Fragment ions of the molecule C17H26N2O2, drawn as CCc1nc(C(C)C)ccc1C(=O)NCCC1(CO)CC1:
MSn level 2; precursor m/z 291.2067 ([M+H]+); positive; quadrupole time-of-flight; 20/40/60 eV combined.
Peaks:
data <- data.frame(MZ = c(121.0895, 132.0818, 133.0893, 134.0970, 148.1131, 160.0767, 161.0842, 176.1080, 205.1343, 291.2083),
  int = c(2, 12, 9, 8, 9, 9, 7, 47, 2, 100))
Collision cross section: 176.8
